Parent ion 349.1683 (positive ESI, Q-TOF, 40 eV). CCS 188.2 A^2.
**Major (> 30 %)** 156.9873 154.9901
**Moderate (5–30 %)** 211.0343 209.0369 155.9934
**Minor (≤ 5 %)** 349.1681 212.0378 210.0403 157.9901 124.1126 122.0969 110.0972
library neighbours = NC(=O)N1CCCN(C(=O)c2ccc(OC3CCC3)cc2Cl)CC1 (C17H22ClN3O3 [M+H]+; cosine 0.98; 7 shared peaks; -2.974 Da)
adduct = [M+H]+
formula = C19H25ClN2O2
smiles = O=C(NCC1CCN(C2CC2)C1)c1ccc(OC2CCC2)cc1Cl
